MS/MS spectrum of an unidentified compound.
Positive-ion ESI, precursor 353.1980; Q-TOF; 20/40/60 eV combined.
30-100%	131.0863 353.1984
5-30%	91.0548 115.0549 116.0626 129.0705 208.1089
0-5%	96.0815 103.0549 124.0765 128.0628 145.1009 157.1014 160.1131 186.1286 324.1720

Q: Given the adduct [M+H]+, what is the neutral mass? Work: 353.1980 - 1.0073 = 352.1907 Da.
Accurate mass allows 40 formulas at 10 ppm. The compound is C20H24N4O2 (+2.3 ppm, 11 rings plus double bonds).
Fragments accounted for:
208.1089 C10H14N3O2+, loss of C10H11N
131.0863 C10H11+, loss of C10H14N4O2
129.0705 C10H9+, loss of C10H16N4O2
124.0765 C7H10NO+, loss of C13H15N3O
116.0626 C9H8+, loss of C11H17N4O2
115.0549 C9H7+, loss of C11H18N4O2
91.0548 C7H7+, loss of C13H18N4O2; benzyl/tropylium
Spectrum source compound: Cc1noc(C2CC(=O)N(C3CN(Cc4cccc5c4CCC5)C3)C2)n1, C20H24N4O2.
